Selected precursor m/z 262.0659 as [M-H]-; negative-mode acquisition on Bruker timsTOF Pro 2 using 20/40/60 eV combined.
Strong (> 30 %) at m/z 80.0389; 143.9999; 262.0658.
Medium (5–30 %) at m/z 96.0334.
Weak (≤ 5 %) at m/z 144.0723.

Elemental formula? C12H13N3O2S
Inferred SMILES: c1(S(=O)(=O)N2CCc3ccccc32)cn[nH]c1C
Common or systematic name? 1-[(5-methyl-1H-pyrazol-4-yl)sulfonyl]-2,3-dihydro-1H-indole
